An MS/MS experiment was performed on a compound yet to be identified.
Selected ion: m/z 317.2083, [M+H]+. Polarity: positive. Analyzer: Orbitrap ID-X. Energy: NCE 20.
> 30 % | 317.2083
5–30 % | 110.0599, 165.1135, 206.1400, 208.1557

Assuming [M+H]+, what neutral mass results? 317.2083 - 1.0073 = 316.2010 Da.
Considering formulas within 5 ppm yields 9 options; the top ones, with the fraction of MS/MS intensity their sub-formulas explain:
C16H24N6O -0.4 ppm, 100%
C8H26ClFN10 -1.3 ppm, 44%
C15H28N2O5 +3.8 ppm, 22%
C13H25FN6O2 -4.0 ppm, 84%
We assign C16H24N6O, which fits the MS/MS peaks best (-0.4 ppm; RDBE = 8).
So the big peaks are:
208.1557 C10H18N5+, loss of C6H7NO
206.1400 C10H16N5+, loss of C6H9NO
165.1135 C8H13N4+, loss of C8H12N2O
110.0599 C6H8NO+, loss of C10H17N5
Pretty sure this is 2-{4-[(3,5-dimethyl-1,2-oxazol-4-yl)methyl]piperazin-1-yl}-N,N-dimethylpyrimidin-4-amine, C16H24N6O, SMILES Cc1noc(C)c1CN1CCN(c2nccc(N(C)C)n2)CC1.
